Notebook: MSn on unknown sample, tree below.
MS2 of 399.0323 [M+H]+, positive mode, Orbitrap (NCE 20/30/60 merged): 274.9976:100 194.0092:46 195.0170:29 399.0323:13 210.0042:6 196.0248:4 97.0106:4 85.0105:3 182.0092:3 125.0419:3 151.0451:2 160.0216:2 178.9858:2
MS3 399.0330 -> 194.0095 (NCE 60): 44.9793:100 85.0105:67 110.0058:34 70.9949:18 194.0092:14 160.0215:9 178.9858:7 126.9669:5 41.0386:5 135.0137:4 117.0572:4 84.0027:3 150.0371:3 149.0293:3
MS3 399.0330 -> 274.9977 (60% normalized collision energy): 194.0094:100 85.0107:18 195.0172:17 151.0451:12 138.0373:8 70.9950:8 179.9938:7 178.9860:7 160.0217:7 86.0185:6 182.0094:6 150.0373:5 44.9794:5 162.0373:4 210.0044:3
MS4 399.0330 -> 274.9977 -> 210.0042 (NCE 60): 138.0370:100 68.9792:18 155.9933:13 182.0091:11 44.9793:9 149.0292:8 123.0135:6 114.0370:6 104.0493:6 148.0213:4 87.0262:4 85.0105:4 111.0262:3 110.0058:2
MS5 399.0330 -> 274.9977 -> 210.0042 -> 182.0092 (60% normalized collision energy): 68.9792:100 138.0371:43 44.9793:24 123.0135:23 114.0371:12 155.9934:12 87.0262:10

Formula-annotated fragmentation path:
C16H19N2O2S4+ -(C7H11NO2S2)-> C9H8NS2+
C16H19N2O2S4+ -(C7H8S)-> C9H11N2O2S3+
Formula: C16H18N2O2S4
Name: 5-(4-ETHYL-1,3-THIAZOL-2-YL)-N-[1-(THIOPHEN-2-YL)PROPYL]THIOPHENE-2-SULFONAMIDE
Smiles: CCc1csc(-c2ccc(S(=O)(=O)NC(CC)c3cccs3)s2)n1
